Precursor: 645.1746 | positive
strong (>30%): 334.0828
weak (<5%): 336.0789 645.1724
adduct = [2M+Na]+
formula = C15H18ClNO4
instrument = Bruker timsTOF Pro 2
collision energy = 20 eV
ccs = 240.8
